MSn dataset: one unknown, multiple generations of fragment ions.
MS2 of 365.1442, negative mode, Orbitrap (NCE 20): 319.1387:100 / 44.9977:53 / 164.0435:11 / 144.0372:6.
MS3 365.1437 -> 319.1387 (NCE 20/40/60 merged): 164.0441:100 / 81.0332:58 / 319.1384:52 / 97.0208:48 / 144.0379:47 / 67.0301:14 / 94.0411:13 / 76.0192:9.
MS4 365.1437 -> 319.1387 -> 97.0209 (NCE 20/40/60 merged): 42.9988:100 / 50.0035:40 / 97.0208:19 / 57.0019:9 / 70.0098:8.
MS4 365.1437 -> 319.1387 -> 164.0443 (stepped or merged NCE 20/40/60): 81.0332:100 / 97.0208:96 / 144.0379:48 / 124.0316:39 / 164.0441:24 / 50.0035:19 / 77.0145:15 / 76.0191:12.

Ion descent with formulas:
C14H20F3N4O4- -(CH2O2)-> C13H18F3N4O2- -(C8H13NO2)-> C5H5F3N3-
1. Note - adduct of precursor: [M+HCOO]-
2. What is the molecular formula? C13H19F3N4O2
3. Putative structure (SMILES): CC1(C)CC(NC(=O)Nc2cnn(CC(F)(F)F)c2)CCO1
